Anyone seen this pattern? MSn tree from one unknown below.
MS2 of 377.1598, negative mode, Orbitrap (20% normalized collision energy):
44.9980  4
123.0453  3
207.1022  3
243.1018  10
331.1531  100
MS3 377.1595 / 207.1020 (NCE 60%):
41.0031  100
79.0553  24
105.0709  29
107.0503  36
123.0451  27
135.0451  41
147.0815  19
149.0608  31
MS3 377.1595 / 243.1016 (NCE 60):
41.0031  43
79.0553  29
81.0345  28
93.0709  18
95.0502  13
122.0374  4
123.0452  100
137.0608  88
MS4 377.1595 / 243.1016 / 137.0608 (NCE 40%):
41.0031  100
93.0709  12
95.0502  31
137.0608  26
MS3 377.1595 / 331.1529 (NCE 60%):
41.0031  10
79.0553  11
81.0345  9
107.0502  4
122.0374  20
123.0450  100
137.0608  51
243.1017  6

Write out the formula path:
C20H25O7-, minus C8H10O4 gives C12H15O3-
C20H25O7-, minus C5H10O4 gives C15H15O3-, minus C7H6O gives C8H9O2-
C20H25O7-, minus CH2O2 gives C19H23O5-
1. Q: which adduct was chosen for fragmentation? [M+HCOO]-
2. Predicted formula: C19H24O5
3. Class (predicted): Benzene and substituted derivatives / Diphenylethers
4. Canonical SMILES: Cc1cc(O)cc(Oc2cc(C)c(CC(O)C(C)(C)O)c(O)c2)c1
